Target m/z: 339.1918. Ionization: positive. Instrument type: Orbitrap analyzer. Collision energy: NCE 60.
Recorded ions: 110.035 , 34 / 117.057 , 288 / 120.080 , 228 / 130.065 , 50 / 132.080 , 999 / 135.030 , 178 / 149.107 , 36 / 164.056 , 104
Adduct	[M+H]+
Formula	C18H22N6O
Smiles	CC(C)(C)n1ncc2c(=O)[nH]c(N3CCC(c4ccccn4)C3)nc21
